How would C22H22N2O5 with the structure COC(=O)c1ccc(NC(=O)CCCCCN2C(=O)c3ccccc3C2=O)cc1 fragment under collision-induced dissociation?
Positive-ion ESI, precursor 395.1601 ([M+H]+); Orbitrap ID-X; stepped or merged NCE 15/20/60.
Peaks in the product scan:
(160.0390, 100) "C9H6NO2+"|(244.0969, 81) "C14H14NO3+"|(97.0646, 30) "C6H9O+"|(152.0704, 30) "C8H10NO2+"|(262.1074, 25)|(226.0863, 21) "C14H12NO2+"|(120.0441, 20) "C7H6NO+"|(130.0284, 19) "C8H4NO+"|(148.0390, 16) "C8H6NO2+"|(79.0539, 13) "C6H7+"|(363.1335, 12) "C21H19N2O4+"|(216.1019, 7) "C13H14NO2+"|(395.1598, 7) "C22H23N2O5+"|(69.0695, 4) "C5H9+"|(176.0342, 4) "C9H6NO3+"|(93.0569, 4) "C6H7N+"|(96.0805, 4) "C6H10N+"|(133.0281, 3) "C8H5O2+"|(200.1067, 2) "C13H14NO+"
